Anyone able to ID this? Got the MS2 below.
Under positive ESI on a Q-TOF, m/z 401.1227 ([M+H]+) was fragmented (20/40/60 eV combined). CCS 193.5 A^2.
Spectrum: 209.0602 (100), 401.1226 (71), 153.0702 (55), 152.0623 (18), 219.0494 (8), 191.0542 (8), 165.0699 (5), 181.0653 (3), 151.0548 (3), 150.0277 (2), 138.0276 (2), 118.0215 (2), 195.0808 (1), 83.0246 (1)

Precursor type [M+H]+; M(neutral) = 401.1227 - 1.0073 = 400.1154 Da.
Formula: C20H15F3N4O2, +1.8 ppm, RDBE 14 (one of 184 candidates at 10 ppm).
Interpretation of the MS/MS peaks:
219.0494 C7H6F3N4O+, loss of C13H10O
209.0602 C14H9O2+, loss of C6H7F3N4
191.0542 C6H6F3N4+, loss of C14H10O2
165.0699 C13H9+, loss of C7H7F3N4O2
153.0702 C12H9+, loss of C8H7F3N4O2
Fragmentation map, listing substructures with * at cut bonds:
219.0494 *C(=O)N1CCn2c(nnc2C(F)(F)F)C1
209.0602 *C(=O)c1oc2c(ccc3ccccc32)c1C
191.0542 *N1CCn2c(nnc2C(F)(F)F)C1
So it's Cc1c(C(=O)N2CCn3c(nnc3C(F)(F)F)C2)oc2c1ccc1ccccc12, which fits C20H15F3N4O2.
